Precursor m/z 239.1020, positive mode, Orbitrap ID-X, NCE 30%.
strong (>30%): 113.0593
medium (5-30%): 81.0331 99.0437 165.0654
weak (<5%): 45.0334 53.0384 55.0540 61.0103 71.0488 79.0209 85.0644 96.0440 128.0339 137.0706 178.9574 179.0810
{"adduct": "[M+H-H2O]+", "neutral_mass": "256.1059", "precursor_ion": "C11H15N2O4+", "fragments": "113.0593 C6H9O2+; 99.0437 C5H7O2+; 81.0331 C5H5O+", "formula": "C11H16N2O5", "rdbe": "5", "groups": "carboxylic acid, amide, methoxy", "smiles": "COCC(C)(CC(=O)O)NC(=O)c1cc(C)on1"}
